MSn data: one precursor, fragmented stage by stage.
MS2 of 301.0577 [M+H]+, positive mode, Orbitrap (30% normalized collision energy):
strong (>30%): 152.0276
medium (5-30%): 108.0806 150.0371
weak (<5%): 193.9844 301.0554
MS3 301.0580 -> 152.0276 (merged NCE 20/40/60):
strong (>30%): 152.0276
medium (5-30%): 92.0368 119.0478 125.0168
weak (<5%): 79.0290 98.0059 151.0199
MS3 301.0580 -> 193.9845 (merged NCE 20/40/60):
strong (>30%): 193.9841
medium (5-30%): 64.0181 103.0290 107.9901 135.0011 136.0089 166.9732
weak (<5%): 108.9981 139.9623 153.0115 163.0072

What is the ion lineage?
C14H13N4S2+ -(C8H7NS)-> C6H6N3S+
C14H13N4S2+ -(C7H9N)-> C7H4N3S2+
What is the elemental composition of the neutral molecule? C14H12N4S2. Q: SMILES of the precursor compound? Cc1ccc(NC(=S)Nc2ccc3nsnc3c2)cc1.
